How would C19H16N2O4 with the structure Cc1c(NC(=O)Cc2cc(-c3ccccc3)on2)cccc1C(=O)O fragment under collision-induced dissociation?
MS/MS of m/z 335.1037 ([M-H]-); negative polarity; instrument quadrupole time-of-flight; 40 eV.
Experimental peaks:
101.0391   5 C8H5-
102.0351   11 C7H4N-
103.0555   40 C8H7-
115.0423   3
117.0344   4 C8H5O-
129.0343   3 C9H5O-
130.0424   14 C9H6O-
130.0663   14 C9H8N-
131.0494   8 C9H7O-
132.0458   13 C8H6NO-
143.0366   2
144.0457   100 C9H6NO-
157.0528   26
158.0612   53 C10H8NO-
176.0362   4 C9H6NO3-
184.0410   3 C11H6NO2-
201.0667   25 C11H9N2O2-
CCS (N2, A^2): 177.1
